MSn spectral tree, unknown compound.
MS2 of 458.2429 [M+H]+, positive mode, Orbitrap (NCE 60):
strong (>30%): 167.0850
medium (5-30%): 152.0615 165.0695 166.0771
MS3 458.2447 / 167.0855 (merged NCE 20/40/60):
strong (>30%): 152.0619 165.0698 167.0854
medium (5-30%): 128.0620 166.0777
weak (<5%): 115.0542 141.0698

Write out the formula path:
C28H32N3O3+, minus C15H21N3O3 gives C13H11+
{"formula": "C28H31N3O3", "smiles": "COC(=O)C(Cc1ccccc1)NC(=O)N1CCN(C(c2ccccc2)c2ccccc2)CC1"}
